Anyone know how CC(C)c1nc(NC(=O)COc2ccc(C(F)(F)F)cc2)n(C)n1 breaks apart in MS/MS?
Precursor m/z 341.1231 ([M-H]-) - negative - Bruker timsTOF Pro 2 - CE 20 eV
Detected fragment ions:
140.0835 197
161.0222 999 C7H4F3O-
283.1189 637 C15H15N4O2-
296.0938 24
341.1239 918 C15H16F3N4O2-
CCS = 182.6
